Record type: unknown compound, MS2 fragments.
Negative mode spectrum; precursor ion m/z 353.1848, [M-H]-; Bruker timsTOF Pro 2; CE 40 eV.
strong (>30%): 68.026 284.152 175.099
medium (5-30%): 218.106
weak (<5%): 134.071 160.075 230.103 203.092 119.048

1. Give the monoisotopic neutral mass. 354.1917
2. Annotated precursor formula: C17H21N8O-
3. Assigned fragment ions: 284.152 C15H18N5O-, 218.106 C10H12N5O-, 175.099 C9H11N4-, 134.071 C7H8N3-, 68.026 C2H2N3-
4. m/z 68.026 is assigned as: C2H2N3-
5. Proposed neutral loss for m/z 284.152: C2H3N3
6. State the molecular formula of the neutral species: C17H22N8O
7. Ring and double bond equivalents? 11
8. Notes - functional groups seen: amide; pyrrolidine; pyrazole
9. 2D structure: Cc1nn(C)c(C)c1-c1cc(C(=O)N2CCCC2Cn2cncn2)[nH]n1
